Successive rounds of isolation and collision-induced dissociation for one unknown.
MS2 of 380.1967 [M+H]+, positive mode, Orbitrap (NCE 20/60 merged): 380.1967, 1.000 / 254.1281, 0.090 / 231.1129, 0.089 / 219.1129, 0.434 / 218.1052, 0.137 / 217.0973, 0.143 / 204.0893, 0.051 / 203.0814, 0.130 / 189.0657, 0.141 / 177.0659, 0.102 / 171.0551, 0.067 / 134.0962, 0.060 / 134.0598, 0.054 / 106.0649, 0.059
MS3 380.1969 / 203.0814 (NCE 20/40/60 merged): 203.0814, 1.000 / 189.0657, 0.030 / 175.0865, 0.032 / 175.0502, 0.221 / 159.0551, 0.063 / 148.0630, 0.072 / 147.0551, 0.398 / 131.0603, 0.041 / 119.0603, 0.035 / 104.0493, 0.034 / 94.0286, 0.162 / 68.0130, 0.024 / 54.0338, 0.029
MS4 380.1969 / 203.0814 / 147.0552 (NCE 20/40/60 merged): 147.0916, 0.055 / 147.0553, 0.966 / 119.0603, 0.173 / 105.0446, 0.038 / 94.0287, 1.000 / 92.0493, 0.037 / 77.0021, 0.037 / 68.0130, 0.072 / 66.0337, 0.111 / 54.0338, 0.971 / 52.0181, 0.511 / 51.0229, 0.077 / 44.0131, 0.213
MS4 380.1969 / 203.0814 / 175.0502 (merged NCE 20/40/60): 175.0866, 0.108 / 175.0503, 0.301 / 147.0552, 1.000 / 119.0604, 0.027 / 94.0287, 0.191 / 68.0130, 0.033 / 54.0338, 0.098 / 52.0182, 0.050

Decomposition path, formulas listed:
C22H26N3O3+, minus C11H15NO gives C11H11N2O2+, minus C3H4O gives C8H7N2O+
C22H26N3O3+, minus C11H15NO gives C11H11N2O2+, minus C2H4 gives C9H7N2O2+
{"formula": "C22H25N3O3", "smiles": "CCc1ccc(NC(=O)Cn2c(C(C)C)nc3cc4c(cc32)OCCO4)cc1", "name": "N-(4-ethylphenyl)-2-(2-isopropyl-6,7-dihydro-1H-[1,4]dioxino[2,3-f]benzimidazol-1-yl)acetamide"}
